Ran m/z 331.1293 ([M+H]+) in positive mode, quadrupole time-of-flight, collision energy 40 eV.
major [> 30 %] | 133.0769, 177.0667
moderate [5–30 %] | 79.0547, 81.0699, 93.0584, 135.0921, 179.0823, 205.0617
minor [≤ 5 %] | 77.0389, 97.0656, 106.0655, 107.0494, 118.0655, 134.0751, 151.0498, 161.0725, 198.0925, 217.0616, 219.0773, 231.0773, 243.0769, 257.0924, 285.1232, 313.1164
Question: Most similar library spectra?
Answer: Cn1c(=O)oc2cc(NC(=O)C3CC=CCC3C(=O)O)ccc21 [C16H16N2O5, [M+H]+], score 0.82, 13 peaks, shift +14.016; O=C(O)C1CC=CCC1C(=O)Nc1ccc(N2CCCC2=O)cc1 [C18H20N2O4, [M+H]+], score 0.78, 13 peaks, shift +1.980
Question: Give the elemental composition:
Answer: C17H18N2O5
Question: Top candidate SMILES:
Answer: C1CN(c2ccc(NC(=O)C3CC=CCC3C(=O)O)cc2)C(=O)O1
